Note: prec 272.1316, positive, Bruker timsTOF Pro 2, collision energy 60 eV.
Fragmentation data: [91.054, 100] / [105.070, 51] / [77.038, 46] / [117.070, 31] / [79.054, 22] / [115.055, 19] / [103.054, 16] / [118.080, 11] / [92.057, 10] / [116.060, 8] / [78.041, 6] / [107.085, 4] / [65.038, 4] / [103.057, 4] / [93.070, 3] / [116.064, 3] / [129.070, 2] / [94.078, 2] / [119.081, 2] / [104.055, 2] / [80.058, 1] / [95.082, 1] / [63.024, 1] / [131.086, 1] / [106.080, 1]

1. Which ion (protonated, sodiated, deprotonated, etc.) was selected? [M+H]+
2. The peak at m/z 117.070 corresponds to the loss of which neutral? C4H13NO3S
3. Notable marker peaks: 77.038 = phenyl
4. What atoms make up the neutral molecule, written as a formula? C13H21NO3S
5. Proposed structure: CC(O)CNS(=O)(=O)c1ccc(C(C)(C)C)cc1
6. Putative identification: 4-tert-butyl-N-(2-hydroxypropyl)benzene-1-sulfonamide
